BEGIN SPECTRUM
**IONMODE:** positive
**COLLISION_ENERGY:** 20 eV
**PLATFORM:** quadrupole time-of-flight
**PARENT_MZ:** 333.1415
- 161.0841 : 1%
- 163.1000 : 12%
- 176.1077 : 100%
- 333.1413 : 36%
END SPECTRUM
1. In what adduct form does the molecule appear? [M+H]+
2. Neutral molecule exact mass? 332.1336
3. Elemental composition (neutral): C18H18F2N2O2
4. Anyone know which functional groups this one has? amide; methoxy; aniline nitrogen; benzene ring; aryl fluoride
5. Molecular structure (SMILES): COc1cccc2c1N(CC(=O)Nc1cc(F)cc(F)c1)CCC2
